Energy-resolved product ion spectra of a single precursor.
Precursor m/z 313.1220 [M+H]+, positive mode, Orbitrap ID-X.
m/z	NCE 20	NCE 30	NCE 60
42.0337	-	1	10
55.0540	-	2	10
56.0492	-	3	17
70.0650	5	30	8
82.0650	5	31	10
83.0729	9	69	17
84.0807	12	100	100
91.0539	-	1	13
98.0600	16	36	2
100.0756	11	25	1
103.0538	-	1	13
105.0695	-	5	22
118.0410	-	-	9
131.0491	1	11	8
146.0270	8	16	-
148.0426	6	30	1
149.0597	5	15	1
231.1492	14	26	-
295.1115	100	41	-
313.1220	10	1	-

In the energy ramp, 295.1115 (C14H19N2O3S+) starts as the base peak and 84.0807 (C5H10N+) ends as it.
Write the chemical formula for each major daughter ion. 295.1115 C14H19N2O3S+, 149.0597 C9H9O2+, 148.0426 C5H10NO2S+, 146.0270 C5H8NO2S+, 131.0491 C9H7O+, 105.0695 C8H9+, 103.0538 C8H7+, 91.0539 C7H7+
Molecular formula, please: C14H20N2O4S
SMILES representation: C1CCCCN1S(=O)(=O)NCCc1cccc(C(=O)O)c1
